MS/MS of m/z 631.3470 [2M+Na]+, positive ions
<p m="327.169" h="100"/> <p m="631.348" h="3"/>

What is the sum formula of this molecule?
C17H24N2O3
Which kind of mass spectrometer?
Bruker timsTOF Pro 2
CE:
20 eV
CCS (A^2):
247.3
